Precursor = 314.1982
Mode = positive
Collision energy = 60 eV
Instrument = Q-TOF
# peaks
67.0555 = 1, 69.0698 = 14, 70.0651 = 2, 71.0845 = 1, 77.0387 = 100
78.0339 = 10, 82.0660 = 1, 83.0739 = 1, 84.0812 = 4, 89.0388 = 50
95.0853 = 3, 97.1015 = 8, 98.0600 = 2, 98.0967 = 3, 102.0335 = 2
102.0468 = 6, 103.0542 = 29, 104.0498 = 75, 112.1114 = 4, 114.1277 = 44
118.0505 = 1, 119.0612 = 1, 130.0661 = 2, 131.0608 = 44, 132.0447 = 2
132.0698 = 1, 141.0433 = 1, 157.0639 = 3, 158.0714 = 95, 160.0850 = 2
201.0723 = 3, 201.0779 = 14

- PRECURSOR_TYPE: [M+H]+
- Formulas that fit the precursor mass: C17H23N5O (+2.1 ppm), C15H28N3O2P (-3.2 ppm), C11H25F2N5O3 (-5.2 ppm), C14H27N5OS (-8.6 ppm); 17 CHNOPSFCl formulas within 10 ppm
- Best-fit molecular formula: C17H23N5O
- Precursor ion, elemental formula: C17H24N5O+
- SMILES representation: N(Cc1cccc(-n2cncn2)c1)C(=O)N1CCC(C)CC1C
